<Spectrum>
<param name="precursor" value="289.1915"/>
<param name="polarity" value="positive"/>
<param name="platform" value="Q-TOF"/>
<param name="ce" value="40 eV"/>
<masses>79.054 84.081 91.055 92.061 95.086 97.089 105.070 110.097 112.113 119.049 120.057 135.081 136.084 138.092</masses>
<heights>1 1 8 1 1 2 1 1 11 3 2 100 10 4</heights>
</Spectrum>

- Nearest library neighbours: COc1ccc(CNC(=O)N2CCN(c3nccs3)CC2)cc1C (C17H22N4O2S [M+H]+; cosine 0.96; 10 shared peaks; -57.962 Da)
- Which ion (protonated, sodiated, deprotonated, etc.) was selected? [M+H-H2O]+
- Formula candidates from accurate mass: C17H26N2O3 (+1.5 ppm), C14H27FN2O4 (-2.3 ppm), C10H23FN8O2 (+6.5 ppm), C15H23FN6 (-6.6 ppm), C14H30N2O3S (-9.6 ppm); 14 CHNOPSFCl formulas within 10 ppm
- Neutral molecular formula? C17H26N2O3
- Product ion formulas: 138.092 C8H12NO+, 135.081 C9H11O+, 112.113 C7H14N+, 91.055 C7H7+
- Proper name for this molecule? 2-(2-hydroxypropan-2-yl)-N-[(4-methoxy-3-methylphenyl)methyl]pyrrolidine-1-carboxamide
- Molecular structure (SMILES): C(NC(=O)N1CCCC1C(C)(C)O)c1ccc(OC)c(C)c1
